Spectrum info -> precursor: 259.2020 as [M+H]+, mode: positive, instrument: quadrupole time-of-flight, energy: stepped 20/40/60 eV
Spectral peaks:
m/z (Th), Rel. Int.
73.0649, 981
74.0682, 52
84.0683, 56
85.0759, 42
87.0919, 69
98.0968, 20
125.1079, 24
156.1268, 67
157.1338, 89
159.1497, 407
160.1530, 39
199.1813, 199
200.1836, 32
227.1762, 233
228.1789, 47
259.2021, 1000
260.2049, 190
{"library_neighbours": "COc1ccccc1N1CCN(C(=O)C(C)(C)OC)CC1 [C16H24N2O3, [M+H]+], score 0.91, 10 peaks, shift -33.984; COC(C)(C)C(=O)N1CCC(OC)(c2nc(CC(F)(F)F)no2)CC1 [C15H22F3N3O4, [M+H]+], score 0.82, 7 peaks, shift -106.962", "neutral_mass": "258.1943", "candidate_formulas": "C13H26N2O3 (+1.5 ppm), C11H23FN6 (-8.1 ppm)", "formula": "C13H26N2O3", "rdbe": "2", "smiles": "CCC(CO)N1CCN(C(=O)C(C)(C)OC)CC1", "name": "1-[4-(1-hydroxybutan-2-yl)piperazin-1-yl]-2-methoxy-2-methylpropan-1-one"}
